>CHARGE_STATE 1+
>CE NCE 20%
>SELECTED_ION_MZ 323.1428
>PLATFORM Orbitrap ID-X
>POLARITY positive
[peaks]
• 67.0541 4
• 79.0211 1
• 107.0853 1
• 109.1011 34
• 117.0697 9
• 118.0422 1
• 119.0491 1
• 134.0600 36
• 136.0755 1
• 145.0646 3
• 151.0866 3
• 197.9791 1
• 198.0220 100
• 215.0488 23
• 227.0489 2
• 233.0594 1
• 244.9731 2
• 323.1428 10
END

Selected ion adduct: [M+H]+. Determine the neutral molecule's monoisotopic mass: 322.1351. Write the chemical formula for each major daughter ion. 198.0220 C8H8NO3S+, 134.0600 C8H8NO+, 109.1011 C8H13+. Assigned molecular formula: C16H22N2O3S. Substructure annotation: amide, sulfonamide, benzene ring. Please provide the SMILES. c1ccc(C(=O)NC2CC23CCCCC3)cc1CS(N)(=O)=O.
